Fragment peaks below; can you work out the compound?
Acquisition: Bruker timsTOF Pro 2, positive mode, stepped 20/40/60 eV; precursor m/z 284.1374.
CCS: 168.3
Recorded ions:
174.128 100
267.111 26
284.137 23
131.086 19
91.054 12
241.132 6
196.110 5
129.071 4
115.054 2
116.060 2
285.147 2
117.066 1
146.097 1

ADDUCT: [M+Na]+
FORMULA: C14H19N3O2
SMILES: CC(C(=O)NC(N)=O)N1CCC(c2ccccc2)C1
